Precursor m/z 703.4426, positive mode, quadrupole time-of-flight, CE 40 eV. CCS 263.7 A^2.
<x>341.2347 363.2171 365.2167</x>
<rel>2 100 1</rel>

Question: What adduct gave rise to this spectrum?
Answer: [2M+Na]+
Question: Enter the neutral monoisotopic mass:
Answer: 340.2263
Question: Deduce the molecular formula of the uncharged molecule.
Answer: C20H28N4O
